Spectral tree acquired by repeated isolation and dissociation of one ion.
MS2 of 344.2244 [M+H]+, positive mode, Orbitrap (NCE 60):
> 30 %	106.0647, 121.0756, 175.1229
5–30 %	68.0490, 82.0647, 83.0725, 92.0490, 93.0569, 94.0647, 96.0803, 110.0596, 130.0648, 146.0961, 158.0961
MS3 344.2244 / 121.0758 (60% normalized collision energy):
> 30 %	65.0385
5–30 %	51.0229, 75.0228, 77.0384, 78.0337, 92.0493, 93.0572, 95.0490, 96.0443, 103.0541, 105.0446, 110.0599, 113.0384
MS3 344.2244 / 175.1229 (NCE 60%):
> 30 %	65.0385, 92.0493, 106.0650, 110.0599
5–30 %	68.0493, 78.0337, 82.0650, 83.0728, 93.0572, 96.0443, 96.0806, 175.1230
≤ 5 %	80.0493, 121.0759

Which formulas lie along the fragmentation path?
C19H27FN5+, minus C12H18FN3 gives C7H9N2+
C19H27FN5+, minus C8H12FN3 gives C11H15N2+
FORMULA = C19H26FN5
SMILES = CC(C)c1ncnc(N(C)C2CCCN(Cc3ccccn3)C2)c1F
